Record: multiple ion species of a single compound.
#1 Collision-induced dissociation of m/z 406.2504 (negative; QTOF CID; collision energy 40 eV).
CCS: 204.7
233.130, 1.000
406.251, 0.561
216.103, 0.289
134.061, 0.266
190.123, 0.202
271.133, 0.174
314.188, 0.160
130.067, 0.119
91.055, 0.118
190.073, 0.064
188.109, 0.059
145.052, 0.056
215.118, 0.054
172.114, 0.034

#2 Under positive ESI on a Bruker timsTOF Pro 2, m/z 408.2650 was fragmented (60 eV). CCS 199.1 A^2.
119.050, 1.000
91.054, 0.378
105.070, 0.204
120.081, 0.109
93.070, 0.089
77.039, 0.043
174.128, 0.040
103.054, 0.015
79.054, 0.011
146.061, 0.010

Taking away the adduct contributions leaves 407.2577 from 406.2504 as [M-H]-, 407.2577 from 408.2650 as [M+H]+.
What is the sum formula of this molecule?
C25H33N3O2
Fragmentation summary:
from the [M-H]- precursor, 271.133 C15H17N3O2-; 233.130 C13H17N2O2-; 216.103 C13H14NO2-; 190.123 C12H16NO-; 134.061 C8H8NO-
Proposed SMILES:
Cc1cccc(C(=O)NC(C(=O)NCc2ccccc2CN2CCCC2)C(C)C)c1
